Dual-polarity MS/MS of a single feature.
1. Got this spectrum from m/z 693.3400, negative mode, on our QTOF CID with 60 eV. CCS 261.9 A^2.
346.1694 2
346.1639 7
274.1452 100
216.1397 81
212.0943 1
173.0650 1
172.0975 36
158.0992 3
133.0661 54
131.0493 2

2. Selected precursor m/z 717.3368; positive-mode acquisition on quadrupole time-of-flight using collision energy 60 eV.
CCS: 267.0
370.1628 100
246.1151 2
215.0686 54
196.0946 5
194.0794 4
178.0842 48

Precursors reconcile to 347.1736 from 693.3400 as [2M-H]-; 347.1738 from 717.3368 as [2M+Na]+.
1. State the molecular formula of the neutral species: C19H25NO5
2. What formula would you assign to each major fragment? from the [2M+Na]+ precursor, 370.1628 C19H25NNaO5+; 196.0946 C8H15NNaO3+; 194.0794 C8H13NNaO3+; 178.0842 C8H13NNaO2+
3. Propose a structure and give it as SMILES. O=C(O)CCN(C(=O)COc1ccc2c(c1)CCC2)C1CCOCC1
4. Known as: 3-[2-(2,3-dihydro-1H-inden-5-yloxy)-N-(oxan-4-yl)acetamido]propanoic acid
